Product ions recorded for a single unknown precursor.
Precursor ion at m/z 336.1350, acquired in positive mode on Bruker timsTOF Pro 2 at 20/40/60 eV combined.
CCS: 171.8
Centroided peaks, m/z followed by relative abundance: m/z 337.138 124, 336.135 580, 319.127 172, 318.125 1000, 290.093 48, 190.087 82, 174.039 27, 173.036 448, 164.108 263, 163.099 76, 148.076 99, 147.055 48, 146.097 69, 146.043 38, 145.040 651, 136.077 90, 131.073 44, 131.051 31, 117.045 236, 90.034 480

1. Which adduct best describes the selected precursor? [M+H]+
2. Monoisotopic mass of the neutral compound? 335.1270
3. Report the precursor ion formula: C19H18N3O3+
4. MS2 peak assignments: 318.125 C19H16N3O2+, 173.036 C9H5N2O2+, 164.108 C10H14NO+, 145.040 C8H5N2O+, 90.034 C6H4N+
5. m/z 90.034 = C6H4N+
6. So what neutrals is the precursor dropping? H2O (water) to 318.125
7. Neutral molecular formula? C19H17N3O3
8. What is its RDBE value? 13
9. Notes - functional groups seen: amide, phenol, benzene ring
10. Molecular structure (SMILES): CC1CCN(C(=O)c2n[nH]c(=O)c3ccccc23)c2c(O)cccc21
